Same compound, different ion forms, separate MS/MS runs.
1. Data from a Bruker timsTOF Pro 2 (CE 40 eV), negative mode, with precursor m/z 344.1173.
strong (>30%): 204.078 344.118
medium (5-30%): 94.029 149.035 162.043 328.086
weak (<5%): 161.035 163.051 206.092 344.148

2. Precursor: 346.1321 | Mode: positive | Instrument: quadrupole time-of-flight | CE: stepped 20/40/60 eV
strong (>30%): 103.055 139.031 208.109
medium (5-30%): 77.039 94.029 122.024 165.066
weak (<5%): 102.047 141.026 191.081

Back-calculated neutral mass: 345.1246 from 344.1173 as [M-H]-, 345.1248 from 346.1321 as [M+H]+.
Formula: C18H20ClN3O2
Fragments: from the [M-H]- precursor, 328.086 C17H15ClN3O2-, 204.078 C10H10N3O2-, 163.051 C8H7N2O2-, 149.035 C7H5N2O2-, 94.029 C5H4NO-
Smiles: CC(c1ccc(Cl)cc1)N1CCN(C(=O)c2cc[nH]c(=O)c2)CC1
